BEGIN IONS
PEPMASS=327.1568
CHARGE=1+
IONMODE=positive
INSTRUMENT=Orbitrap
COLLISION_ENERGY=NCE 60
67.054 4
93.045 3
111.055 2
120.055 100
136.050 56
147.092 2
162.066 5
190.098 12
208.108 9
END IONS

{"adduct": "[M+H]+", "candidate_formulas": "C13H27FN2O2S2 (-0.8 ppm), C16H18N6O2 (+1.2 ppm), C13H22ClF3N4 (+3.1 ppm); 23 CHNOPSFCl formulas within 5 ppm", "formula": "C16H18N6O2", "smiles": "Cn1nc(C2CCCOC2)cc1NC(=O)c1nccn2ccnc12"}
